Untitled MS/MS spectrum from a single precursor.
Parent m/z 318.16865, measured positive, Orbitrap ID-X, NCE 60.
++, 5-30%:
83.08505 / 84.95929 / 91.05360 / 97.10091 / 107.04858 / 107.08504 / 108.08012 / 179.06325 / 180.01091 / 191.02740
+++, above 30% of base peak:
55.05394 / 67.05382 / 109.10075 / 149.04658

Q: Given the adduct [M+H]+, what is the neutral mass? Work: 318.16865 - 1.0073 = 317.1614 Da.
Neutral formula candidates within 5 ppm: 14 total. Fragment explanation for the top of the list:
C11H20FN7O3 +0.7 ppm, 80%
C12H24N5O3P -1.0 ppm, 80%
C18H23NO4 -4.2 ppm, 80%
C14H19N7O2 +4.3 ppm, 80%
Fragment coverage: C18H23NO4 equals C14H19N7O2. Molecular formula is C18H23NO4 (-4.2 ppm, RDBE 8).
Reading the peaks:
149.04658 C8H7NO2+, loss of C10H17O2
109.10075 C8H13+, loss of C10H11NO4
108.08012 C7H10N+, loss of C11H14O4
107.08504 C8H11+, loss of C10H13NO4
97.10091 C7H13+, loss of C11H11NO4
91.05360 C7H7+, loss of C11H17NO4
83.08505 C6H11+, loss of C12H13NO4
67.05382 C5H7+, loss of C13H17NO4
55.05394 C4H7+, loss of C14H17NO4
Product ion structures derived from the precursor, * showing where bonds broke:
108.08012 *Nc1cc(C)ccc1*
91.05360 *c1ccc(C)cc1*
With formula C18H23NO4, the structure that explains the spectrum is COc1ccc(C)cc1NC(=O)C12CCC(C)(C(=O)O1)C2(C)C.
